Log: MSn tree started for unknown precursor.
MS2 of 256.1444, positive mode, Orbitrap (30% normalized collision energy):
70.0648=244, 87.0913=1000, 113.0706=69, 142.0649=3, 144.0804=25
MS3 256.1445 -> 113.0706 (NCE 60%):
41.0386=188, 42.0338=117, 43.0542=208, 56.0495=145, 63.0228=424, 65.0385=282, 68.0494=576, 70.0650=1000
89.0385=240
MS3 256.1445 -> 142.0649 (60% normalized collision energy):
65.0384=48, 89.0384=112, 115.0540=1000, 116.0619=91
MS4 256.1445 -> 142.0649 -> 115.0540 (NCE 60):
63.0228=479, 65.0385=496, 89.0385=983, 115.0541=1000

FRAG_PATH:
C15H18N3O+ -(C10H9N)-> C5H9N2O+
C15H18N3O+ -(C5H10N2O)-> C10H8N+ -(CHN)-> C9H7+
Question: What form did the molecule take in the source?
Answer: [M+H]+
Question: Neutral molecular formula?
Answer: C15H17N3O
Question: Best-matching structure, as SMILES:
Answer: O=C(Nc1cccc2ccccc12)NC1CCNC1
